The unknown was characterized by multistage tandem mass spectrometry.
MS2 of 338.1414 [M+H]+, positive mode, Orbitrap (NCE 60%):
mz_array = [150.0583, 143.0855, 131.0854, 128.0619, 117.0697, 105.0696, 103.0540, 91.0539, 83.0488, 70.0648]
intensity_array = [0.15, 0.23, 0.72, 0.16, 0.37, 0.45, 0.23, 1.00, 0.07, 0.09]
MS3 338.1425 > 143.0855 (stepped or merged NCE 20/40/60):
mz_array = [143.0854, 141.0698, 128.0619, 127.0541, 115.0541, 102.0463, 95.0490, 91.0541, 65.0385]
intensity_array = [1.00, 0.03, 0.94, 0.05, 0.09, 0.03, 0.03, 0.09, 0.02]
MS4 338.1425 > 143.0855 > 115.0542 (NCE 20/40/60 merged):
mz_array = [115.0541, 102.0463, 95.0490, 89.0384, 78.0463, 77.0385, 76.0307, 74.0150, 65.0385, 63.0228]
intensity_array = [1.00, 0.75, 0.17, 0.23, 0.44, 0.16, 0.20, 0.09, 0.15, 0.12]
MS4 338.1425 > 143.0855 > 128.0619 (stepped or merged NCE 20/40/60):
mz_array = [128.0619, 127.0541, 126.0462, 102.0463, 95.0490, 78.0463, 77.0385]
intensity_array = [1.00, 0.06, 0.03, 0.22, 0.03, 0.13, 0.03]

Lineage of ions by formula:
C17H24NO4S+ -(C6H13NO4S)-> C11H11+ -(C2H4)-> C9H7+
C17H24NO4S+ -(C6H13NO4S)-> C11H11+ -(CH3)-> C10H8+
Q: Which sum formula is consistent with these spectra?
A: C17H23NO4S
Q: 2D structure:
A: CS(=O)(=O)C1CCN(C(=O)C2(c3ccccc3)CCOCC2)C1
